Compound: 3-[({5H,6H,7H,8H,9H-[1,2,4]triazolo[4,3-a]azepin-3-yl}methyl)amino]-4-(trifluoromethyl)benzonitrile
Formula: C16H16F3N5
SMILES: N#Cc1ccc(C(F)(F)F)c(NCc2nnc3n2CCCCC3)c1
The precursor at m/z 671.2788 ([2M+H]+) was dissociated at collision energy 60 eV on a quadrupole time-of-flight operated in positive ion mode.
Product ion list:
136.087 (21), 138.103 (143), 150.102 (659), 316.137 (217), 336.143 (999)
